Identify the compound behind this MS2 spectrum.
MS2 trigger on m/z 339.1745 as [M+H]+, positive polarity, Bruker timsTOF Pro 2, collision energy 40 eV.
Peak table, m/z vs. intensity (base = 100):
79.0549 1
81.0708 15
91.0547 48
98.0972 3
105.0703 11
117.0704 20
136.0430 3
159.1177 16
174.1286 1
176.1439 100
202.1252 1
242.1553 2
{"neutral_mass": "338.1664", "fragments": "176.1439 C12H18N+; 159.1177 C12H15+; 117.0704 C9H9+; 91.0547 C7H7+; 81.0708 C6H9+", "formula": "C17H26N2O3S", "rdbe": "6", "groups": "amide; primary amine; benzene ring; piperidine", "smiles": "CC1(c2ccccc2)CCCN(C(=O)C(N)CCS(C)(=O)=O)C1"}
